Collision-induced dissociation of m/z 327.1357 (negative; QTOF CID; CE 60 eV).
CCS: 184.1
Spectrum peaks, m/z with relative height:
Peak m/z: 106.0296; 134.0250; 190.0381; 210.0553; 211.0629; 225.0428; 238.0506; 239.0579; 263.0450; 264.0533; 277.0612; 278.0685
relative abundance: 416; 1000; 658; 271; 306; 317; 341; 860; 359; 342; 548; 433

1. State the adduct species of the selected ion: [M-H]-
2. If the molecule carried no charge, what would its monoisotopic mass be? 328.1423
3. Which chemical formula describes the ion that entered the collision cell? C18H19N2O4-
4. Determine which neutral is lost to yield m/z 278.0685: C2H9O
5. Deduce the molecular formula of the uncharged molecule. C18H20N2O4
6. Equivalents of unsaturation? 10
7. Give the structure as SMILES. CNC(=O)c1cc(OC)ccc1NC(=O)c1ccc(C)c(OC)c1
